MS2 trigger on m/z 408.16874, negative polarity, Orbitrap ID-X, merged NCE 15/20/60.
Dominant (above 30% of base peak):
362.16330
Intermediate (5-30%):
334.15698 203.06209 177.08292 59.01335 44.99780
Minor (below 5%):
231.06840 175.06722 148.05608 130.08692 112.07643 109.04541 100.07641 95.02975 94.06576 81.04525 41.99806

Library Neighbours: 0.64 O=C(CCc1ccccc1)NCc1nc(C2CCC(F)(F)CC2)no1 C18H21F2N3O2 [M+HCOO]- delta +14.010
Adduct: [M+HCOO]-
Formula: C17H22FN5O3
Fragments: 362.16330 C17H21FN5O3-; 100.07641 C5H10NO-; 59.01335 C2H3O2-
Smiles: Cc1c(NC(=O)N2CC(C)OC(CO)C2)nnn1Cc1cccc(F)c1
